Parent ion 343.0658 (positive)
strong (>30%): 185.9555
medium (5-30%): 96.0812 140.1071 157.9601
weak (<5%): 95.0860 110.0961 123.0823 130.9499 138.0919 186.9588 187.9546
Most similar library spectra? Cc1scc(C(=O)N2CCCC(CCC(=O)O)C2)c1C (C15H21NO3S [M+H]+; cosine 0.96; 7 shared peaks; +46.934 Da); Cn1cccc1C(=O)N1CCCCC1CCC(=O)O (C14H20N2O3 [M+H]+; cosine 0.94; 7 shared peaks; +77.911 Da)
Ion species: [M+H]+
What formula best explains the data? C14H19BrN2O3
Identify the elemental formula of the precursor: C14H20BrN2O3+
Q: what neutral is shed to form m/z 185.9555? C8H15NO2
Structure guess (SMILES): Cn1cc(Br)cc1C(=O)N1CCCC(CCC(=O)O)C1
MS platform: Bruker timsTOF Pro 2
Collision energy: 40 eV
CCS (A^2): 169.8
